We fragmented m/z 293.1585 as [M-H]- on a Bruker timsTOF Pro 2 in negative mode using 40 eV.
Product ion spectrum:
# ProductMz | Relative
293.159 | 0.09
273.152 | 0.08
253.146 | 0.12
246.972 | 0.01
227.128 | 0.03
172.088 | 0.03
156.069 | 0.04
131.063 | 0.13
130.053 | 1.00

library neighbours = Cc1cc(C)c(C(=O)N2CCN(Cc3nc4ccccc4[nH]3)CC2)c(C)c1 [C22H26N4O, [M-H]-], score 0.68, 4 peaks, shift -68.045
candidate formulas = C15H20F2N4 (+0.6 ppm), C12H21F3N4O (-3.3 ppm), C8H23N8O2P (-8.1 ppm); 17 CHNOPSFCl formulas within 10 ppm
formula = C15H20F2N4
fragments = 273.152 C15H18FN4-; 253.146 C15H17N4-; 156.069 C10H8N2-; 131.063 C8H7N2-; 130.053 C8H6N2-
name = 2-{[4-(2,2-difluoroethyl)-1,4-diazepan-1-yl]methyl}-1H-1,3-benzodiazole
smiles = FC(F)CN1CCCN(Cc2nc3ccccc3[nH]2)CC1
